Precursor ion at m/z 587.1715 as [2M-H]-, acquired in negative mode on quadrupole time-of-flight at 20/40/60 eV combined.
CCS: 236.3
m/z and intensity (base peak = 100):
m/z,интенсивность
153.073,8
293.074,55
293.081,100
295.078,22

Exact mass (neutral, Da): 294.0884. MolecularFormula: C13H15ClN4O2. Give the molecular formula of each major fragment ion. 293.081 C13H14ClN4O2-. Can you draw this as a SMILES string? Clc1ccc(C2CN(Cc3nc(=O)[nH][nH]3)CCO2)cc1. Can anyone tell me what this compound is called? 5-{[(2R)-2-(4-chlorophenyl)morpholin-4-yl]methyl}-2,3-dihydro-1H-1,2,4-triazol-3-one.
